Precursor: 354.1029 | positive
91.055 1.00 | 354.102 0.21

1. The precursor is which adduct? [M+H]+
2. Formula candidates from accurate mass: C25H11N3 (+0.9 ppm), C17H15N5O2S (+2.8 ppm), C19H13F2N3O2 (-5.5 ppm), C11H20ClN5O4S (+9.0 ppm); 99 CHNOPSFCl formulas within 10 ppm
3. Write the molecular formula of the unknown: C17H15N5O2S
4. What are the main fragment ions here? 91.055 C7H7+
5. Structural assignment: Cc1cc(C#N)ccc1S(=O)(=O)Nc1nncn1Cc1ccccc1
6. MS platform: Bruker timsTOF Pro 2
7. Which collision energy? 20 eV
8. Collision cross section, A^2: 177.5
